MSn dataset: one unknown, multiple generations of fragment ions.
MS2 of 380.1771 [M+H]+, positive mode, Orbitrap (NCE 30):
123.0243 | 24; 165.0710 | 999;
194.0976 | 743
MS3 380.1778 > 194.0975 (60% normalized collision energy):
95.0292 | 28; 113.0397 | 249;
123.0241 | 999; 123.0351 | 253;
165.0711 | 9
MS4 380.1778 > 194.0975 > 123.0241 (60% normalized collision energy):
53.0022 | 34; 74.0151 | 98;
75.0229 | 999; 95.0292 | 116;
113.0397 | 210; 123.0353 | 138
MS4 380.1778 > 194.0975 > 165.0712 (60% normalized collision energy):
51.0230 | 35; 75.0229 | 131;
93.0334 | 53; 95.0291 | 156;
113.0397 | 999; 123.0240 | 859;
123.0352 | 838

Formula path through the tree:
C22H23FN3O2+ -(C11H10N2O)-> C11H13FNO+ -(C4H9N)-> C7H4FO+
C22H23FN3O2+ -(C11H10N2O)-> C11H13FNO+ -(CH3N)-> C10H10FO+
Formula	C22H22FN3O2
Class	Organic oxygen compounds > Organooxygen compounds > Carbonyl compounds
Smiles	O=C(CCCN1CC=C(n2c(=O)[nH]c3ccccc32)CC1)c1ccc(F)cc1
Name	droperidol
